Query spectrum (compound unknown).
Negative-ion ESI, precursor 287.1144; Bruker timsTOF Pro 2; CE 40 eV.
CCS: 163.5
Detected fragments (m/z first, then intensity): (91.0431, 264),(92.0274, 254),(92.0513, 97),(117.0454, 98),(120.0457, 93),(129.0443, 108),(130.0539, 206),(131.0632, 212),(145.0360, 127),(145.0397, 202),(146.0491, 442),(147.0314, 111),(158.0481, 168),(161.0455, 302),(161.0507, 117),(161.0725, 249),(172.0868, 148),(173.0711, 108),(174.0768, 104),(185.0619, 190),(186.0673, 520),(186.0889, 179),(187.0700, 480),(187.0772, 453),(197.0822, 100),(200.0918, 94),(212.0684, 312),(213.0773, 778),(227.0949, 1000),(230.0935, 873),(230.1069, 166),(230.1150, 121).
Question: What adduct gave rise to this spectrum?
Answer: [M-H]-
Question: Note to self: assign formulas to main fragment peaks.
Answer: 230.0935 C12H12N3O2-; 227.0949 C12H11N4O-; 213.0773 C11H9N4O-; 186.0673 C10H8N3O-; 146.0491 C8H6N2O-
Question: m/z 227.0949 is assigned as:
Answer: C12H11N4O-
Question: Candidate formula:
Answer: C14H16N4O3
Question: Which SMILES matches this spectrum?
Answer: CN(C(=O)c1cccc(OCC(N)=O)c1)c1cnn(C)c1
Question: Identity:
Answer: 3-(carbamoylmethoxy)-N-methyl-N-(1-methyl-1H-pyrazol-4-yl)benzamide
